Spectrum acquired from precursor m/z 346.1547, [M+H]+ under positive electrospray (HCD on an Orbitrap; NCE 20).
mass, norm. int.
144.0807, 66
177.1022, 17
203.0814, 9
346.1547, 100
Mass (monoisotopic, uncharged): 345.1477
Neutral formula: C21H19N3O2
Molecular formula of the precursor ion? C21H20N3O2+
Name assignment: 1-(1-acetyl-2,3-dihydroindol-5-yl)-3-naphthalen-1-ylurea
Structural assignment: CC(=O)N1CCc2cc(NC(=O)Nc3cccc4ccccc34)ccc21
